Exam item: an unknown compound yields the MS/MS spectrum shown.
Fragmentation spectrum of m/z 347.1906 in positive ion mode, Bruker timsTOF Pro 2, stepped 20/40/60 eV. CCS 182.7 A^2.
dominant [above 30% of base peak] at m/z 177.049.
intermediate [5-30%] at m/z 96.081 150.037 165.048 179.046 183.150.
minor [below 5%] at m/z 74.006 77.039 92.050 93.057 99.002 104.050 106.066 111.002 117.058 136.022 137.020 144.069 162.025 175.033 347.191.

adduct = [M+H]+
formula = C18H26N4OS
smiles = c12nc(C3CC3)c(CN3CCCC(NC(=O)CCC)C3)n1ccs2
